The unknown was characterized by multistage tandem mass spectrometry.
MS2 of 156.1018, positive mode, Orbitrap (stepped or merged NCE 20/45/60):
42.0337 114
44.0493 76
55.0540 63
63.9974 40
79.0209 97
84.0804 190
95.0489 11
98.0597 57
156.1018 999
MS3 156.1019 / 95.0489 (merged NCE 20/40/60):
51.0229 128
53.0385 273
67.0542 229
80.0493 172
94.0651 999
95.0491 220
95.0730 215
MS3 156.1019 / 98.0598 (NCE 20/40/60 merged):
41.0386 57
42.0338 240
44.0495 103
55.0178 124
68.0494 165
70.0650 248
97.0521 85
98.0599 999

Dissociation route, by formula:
C8H14NO2+, minus C2H7NO gives C6H7O+
C8H14NO2+, minus C3H6O gives C5H8NO+
1. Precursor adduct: [M+H]+
2. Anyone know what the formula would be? C8H13NO2
3. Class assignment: Oxazinanes / Morpholines
4. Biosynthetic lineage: Alkaloids; Ornithine alkaloids; Tropane alkaloids
5. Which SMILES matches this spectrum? CN1C2CC(O)CC1C1OC12
6. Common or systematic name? Scopine
